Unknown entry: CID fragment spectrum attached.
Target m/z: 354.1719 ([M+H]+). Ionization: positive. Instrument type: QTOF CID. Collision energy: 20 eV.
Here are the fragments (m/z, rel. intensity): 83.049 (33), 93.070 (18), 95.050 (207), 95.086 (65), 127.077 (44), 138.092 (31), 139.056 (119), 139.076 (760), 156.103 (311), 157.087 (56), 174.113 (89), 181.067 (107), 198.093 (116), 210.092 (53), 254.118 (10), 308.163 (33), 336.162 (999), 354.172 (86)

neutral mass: 353.1639
precursor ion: C18H25FNO5+
fragments: 336.162 C18H23FNO4+, 198.093 C10H13FNO2+, 181.067 C10H10FO2+, 156.103 C8H14NO2+, 139.056 C8H8FO+
neutral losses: H2O (water) to 336.162
formula: C18H24FNO5
rdbe: 7
groups: carboxylic acid, amide, methoxy, benzene ring, aryl fluoride
name: 3-[3-(3-fluoro-4-methoxyphenyl)propanamido]-2-(oxan-4-yl)propanoic acid
smiles: COc1ccc(CCC(=O)NCC(C(=O)O)C2CCOCC2)cc1F
